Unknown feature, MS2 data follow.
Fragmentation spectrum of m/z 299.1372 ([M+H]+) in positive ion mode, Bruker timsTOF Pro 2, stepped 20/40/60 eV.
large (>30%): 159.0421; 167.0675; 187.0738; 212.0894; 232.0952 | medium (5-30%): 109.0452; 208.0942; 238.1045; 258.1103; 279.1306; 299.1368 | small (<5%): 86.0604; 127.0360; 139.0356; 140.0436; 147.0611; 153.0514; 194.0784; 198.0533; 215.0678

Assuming [M+H]+, subtracting the adduct gives 299.1372 - 1.0073 = 298.1299 Da for the neutral.
Taking C15H17F3N2O from the 34 candidates at 10 ppm (+2.1 ppm error, RDBE 7).
Top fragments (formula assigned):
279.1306 C15H17F2N2O+, loss of hydrogen fluoride (FH)
258.1103 C13H15F3NO+, loss of C2H3N
238.1045 C13H14F2NO+, loss of C2H4FN
232.0952 C11H13F3NO+, loss of C4H5N
212.0894 C11H12F2NO+, loss of C4H6FN
187.0738 C10H10F3+, loss of C5H8N2O
109.0452 C7H6F+, loss of C8H12F2N2O
86.0604 C4H8NO+, loss of C11H10F3N
Solution: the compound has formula C15H17F3N2O and SMILES CC(CC#N)NC(=O)C(C)(C)c1cccc(C(F)(F)F)c1.
